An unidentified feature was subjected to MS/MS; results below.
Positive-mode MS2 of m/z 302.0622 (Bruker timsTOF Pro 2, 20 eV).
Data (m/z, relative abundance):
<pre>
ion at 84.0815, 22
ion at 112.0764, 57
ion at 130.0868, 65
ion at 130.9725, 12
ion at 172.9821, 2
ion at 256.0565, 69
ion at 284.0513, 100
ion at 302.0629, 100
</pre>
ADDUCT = [M+H]+
NEUTRAL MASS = 301.0539
PRECURSOR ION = C13H17ClNO3S+
FRAGMENTS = 284.0513 C13H15ClNO2S+, 256.0565 C12H15ClNOS+, 130.0868 C6H12NO2+, 112.0764 C6H10NO+, 84.0815 C5H10N+
NEUTRAL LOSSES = H2O (water) to 284.0513; CH2O2 (formic acid (or H2O + CO)) to 256.0565
DIAGNOSTIC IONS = 84.0815 = tetrahydropyridinium (piperidine type)
FORMULA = C13H16ClNO3S
RDBE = 6
GROUPS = carboxylic acid, amide, piperidine, thiophene, aryl chloride
SMILES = c1c(Cl)csc1CCC(=O)N1CCCC(C(=O)O)C1
